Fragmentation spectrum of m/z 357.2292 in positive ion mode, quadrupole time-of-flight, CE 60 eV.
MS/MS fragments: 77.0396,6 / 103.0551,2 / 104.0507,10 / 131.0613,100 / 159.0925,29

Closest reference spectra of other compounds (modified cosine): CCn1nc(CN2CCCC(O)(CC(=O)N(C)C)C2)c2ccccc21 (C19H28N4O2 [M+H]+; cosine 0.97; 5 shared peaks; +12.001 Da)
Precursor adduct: [M+H]+
Candidate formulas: C12H30ClFN8O (+1.2 ppm), C20H28N4O2 (+2.0 ppm), C15H28F4N4O (+5.6 ppm), C20H33FO2S (+9.5 ppm); 35 CHNOPSFCl formulas within 10 ppm
Determine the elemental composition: C20H28N4O2
Fragment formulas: 159.0925 C10H11N2+; 131.0613 C8H7N2+; 104.0507 C7H6N+; 77.0396 C6H5+
Diagnostic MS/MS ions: 77.0396 = phenyl
Structure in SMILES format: CCn1nc(CN2CCCC(C(=O)N3CCOCC3)C2)c2ccccc21
